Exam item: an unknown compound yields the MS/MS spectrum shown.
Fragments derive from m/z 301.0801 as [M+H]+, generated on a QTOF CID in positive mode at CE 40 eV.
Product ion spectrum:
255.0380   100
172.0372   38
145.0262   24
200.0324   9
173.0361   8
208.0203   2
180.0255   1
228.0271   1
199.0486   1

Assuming [M+H]+, subtracting the adduct gives 301.0801 - 1.0073 = 300.0728 Da for the neutral.
Elemental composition C13H11F3N2O3 (+2.2 ppm, RDBE 8), picked from 55 formulas within 10 ppm.
Peak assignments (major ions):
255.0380 C11H6F3N2O2+, loss of ethanol (C2H6O)
145.0262 C7H4F3+, loss of C6H8N2O3
What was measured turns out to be CCOC(=O)c1nn(-c2cccc(C(F)(F)F)c2)cc1O, i.e. C13H11F3N2O3.
